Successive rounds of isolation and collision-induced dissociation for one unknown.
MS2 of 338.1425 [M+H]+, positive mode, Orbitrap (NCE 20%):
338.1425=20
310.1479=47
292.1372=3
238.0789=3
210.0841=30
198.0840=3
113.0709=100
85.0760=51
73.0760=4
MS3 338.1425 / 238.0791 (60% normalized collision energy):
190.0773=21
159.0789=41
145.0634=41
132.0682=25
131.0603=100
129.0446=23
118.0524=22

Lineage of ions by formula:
C15H18F2N5O2+, minus C4H8N2O gives C11H10F2N3O+
Suggest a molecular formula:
C15H17F2N5O2
Top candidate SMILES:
O=C1CN(CC(=O)Nc2nn(CC(F)F)c3ccccc23)CCN1
